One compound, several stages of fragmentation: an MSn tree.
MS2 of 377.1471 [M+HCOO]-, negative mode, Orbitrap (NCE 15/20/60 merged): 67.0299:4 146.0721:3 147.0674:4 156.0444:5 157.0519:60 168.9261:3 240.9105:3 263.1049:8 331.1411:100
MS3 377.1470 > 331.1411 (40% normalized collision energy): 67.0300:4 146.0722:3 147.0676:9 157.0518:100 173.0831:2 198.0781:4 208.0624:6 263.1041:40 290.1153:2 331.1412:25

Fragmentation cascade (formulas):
C18H17N8O2- -(CH2O2)-> C17H15N8-
Question: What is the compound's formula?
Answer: C17H16N8
Question: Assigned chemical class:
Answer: Organoheterocyclic compounds / Benzimidazoles
Question: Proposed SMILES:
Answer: c1cc(Nc2cc(C3CC3)[nH]n2)nc(Nc2ccc3nc[nH]c3c2)n1
